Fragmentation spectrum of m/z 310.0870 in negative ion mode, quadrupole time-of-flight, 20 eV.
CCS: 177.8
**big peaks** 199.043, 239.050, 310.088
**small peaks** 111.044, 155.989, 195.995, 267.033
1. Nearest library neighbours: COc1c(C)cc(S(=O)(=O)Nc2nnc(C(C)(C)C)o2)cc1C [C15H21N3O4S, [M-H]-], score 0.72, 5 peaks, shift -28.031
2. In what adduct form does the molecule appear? [M-H]-
3. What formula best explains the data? C13H17N3O4S
4. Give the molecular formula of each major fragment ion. 199.043 C9H11O3S-
5. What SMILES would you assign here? CCc1nnc(NS(=O)(=O)c2ccc(OC(C)C)cc2)o1
